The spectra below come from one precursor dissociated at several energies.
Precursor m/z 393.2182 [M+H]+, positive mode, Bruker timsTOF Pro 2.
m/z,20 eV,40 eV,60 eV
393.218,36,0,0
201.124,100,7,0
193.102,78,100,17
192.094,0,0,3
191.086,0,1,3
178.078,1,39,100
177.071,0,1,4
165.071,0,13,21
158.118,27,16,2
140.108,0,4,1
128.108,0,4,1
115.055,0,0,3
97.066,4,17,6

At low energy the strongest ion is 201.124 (C9H17N2O3+), but at high energy 178.078 (C14H10+) outgrows it.
{"fragments": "201.124 C9H17N2O3+; 193.102 C15H13+; 178.078 C14H10+; 165.071 C13H9+; 158.118 C8H16NO2+; 97.066 C6H9O+", "formula": "C24H28N2O3", "smiles": "O=C(NC1CCc2ccc(-c3ccccc3)cc21)N1CCOC2(CCOCC2)C1"}
